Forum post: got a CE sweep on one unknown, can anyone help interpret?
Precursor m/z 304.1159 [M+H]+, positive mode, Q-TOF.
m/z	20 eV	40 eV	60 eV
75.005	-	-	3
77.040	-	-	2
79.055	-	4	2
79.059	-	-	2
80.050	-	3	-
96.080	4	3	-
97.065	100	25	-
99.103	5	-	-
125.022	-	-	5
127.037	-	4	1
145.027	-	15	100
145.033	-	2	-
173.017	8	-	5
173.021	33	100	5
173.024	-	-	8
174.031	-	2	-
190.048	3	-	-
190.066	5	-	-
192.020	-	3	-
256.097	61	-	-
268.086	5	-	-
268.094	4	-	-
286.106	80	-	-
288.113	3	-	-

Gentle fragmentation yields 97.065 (C6H9O+) as the main ion, while stronger fragmentation makes 145.027 (C7H4F3+) the main ion.
Label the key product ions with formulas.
286.106 C14H15F3NO2+; 256.097 C13H13F3NO+; 173.021 C8H4F3O+; 145.027 C7H4F3+; 97.065 C6H9O+
Formula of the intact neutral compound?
C14H16F3NO3
Putative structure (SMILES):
O=C(NCC1(O)CCOCC1)c1ccc(C(F)(F)F)cc1
Proposed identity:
N-[(4-hydroxyoxan-4-yl)methyl]-4-(trifluoromethyl)benzamide
